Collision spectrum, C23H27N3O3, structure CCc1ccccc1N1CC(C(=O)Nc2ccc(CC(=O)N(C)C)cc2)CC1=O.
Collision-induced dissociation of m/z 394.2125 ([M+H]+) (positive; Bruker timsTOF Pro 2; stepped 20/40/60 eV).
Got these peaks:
strong (>30%): 394.214 134.097 261.125 119.074
medium (5-30%): 233.130 106.066 179.119 118.066 160.077 188.071
weak (<5%): 188.108 91.055
